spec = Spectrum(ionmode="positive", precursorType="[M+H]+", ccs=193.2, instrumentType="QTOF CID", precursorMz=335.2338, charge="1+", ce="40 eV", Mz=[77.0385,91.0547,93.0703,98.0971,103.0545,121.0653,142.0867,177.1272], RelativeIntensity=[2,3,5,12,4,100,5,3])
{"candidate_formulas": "C17H35O4P (-2.3 ppm), C19H30N2O3 (+2.6 ppm), C18H35ClO3 (-2.8 ppm); 16 CHNOPSFCl formulas within 10 ppm", "formula": "C19H30N2O3", "precursor_ion": "C19H31N2O3+", "rdbe": "6", "smiles": "C(C)(C)COc1ccc(C(C)NC(=O)N2CCC(C(C)O)C2)cc1"}
